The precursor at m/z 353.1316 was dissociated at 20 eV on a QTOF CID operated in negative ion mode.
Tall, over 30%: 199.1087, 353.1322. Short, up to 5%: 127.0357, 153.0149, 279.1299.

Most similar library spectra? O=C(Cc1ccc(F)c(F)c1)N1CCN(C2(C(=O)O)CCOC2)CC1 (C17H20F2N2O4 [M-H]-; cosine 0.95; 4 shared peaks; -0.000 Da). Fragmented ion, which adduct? [M-H]-. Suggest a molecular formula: C17H20F2N2O4. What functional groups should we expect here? carboxylic acid; amide; tertiary amine; benzene ring; piperazine; aryl fluoride. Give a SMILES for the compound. O=C(Cc1cccc(F)c1F)N1CCN(C2(C(=O)O)CCOC2)CC1. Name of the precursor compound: 3-{4-[2-(2,3-difluorophenyl)acetyl]piperazin-1-yl}oxolane-3-carboxylic acid.
